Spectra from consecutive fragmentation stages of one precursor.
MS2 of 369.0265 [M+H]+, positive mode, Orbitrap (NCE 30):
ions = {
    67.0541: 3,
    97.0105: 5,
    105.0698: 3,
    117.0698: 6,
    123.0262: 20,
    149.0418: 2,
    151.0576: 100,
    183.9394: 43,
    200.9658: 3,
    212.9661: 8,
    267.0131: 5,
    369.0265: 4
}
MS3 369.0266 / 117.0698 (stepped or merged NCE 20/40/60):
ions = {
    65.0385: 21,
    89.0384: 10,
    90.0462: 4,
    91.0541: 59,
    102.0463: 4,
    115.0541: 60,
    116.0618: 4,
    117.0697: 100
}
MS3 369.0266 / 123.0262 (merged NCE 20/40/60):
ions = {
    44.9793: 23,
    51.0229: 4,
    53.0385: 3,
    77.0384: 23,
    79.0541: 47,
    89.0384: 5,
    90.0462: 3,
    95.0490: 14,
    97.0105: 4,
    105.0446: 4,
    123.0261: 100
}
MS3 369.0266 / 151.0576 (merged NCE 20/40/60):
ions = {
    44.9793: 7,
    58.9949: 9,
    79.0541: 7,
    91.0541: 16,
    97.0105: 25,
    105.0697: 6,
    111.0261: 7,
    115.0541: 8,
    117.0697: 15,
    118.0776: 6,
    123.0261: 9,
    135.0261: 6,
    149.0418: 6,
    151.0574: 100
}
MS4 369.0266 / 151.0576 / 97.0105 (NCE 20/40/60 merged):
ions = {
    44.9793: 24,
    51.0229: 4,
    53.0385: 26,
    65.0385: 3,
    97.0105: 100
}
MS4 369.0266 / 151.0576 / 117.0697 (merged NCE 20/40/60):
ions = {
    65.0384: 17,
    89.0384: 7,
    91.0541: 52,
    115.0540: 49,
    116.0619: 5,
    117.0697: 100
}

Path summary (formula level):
C15H18BrN2O2S+, minus C8H11BrN2O2 gives C7H7S+
C15H18BrN2O2S+, minus C6H7BrN2O2 gives C9H11S+, minus C4H6 gives C5H5S+
C15H18BrN2O2S+, minus C6H7BrN2O2 gives C9H11S+, minus H2S gives C9H9+
1. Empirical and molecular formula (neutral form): C15H17BrN2O2S
2. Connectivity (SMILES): O=C(NCCC(CCO)c1cccs1)c1cncc(Br)c1
